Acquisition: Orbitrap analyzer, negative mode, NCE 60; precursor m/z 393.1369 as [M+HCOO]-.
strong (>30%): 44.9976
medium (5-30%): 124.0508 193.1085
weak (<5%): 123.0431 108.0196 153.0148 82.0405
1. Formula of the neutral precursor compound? C17H18F2N4O2
2. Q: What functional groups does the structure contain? amide; benzene ring; pyrrolidine; pyrazole; aryl fluoride
3. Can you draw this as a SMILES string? CC(=O)Nc1cnn(C2CCN(C(=O)Cc3ccc(F)cc3F)C2)c1
